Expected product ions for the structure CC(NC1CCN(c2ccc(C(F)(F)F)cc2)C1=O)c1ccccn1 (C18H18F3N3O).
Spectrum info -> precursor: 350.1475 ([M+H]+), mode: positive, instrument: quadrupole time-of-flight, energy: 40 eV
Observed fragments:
{78.034, 8} <C5H4N+>;{106.066, 100};{149.108, 4};{174.053, 22} <C8H7F3N+>
CCS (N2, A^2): 182.0
